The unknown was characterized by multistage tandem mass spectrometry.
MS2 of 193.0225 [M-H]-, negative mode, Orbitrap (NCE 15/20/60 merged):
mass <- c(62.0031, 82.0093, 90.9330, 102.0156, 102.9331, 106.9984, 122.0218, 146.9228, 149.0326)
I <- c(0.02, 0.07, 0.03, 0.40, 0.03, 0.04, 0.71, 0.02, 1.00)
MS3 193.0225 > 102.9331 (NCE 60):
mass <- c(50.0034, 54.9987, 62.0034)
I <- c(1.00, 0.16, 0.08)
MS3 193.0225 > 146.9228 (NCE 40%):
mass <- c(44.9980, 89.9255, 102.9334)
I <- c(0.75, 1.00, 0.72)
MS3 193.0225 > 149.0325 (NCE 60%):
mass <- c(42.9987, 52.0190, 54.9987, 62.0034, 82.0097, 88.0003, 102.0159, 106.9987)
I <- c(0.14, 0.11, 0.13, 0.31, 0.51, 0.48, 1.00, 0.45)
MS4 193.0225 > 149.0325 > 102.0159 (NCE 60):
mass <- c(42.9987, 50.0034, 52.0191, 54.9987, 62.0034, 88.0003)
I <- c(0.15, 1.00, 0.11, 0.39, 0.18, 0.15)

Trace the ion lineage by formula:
C6H4F3N2O2- -(CO2)-> C5H4F3N2- -(CH2FN)-> C4H2F2N-
formula: C6H5F3N2O2
smiles: FC(F)(F)c1cnn(C)c1C(=O)O
